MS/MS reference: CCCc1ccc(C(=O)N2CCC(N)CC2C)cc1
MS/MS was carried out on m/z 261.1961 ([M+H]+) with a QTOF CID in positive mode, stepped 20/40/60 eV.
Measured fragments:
147.0811 100
91.0544 41
261.1972 9
119.0860 8
244.1698 4
98.0964 3
117.0700 3
77.0387 3
CCS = 165.9
